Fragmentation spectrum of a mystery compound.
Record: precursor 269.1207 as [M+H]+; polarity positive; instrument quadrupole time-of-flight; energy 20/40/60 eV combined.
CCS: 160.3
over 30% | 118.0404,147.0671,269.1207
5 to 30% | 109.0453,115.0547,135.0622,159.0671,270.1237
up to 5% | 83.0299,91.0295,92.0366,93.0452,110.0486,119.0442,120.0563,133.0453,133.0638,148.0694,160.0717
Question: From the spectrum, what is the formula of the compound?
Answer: C15H13FN4
Question: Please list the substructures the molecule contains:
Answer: aniline nitrogen, benzene ring, pyrimidine, aryl fluoride
Question: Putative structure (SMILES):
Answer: Fc1ccccc1C1CN(c2ncnc3[nH]ccc23)C1
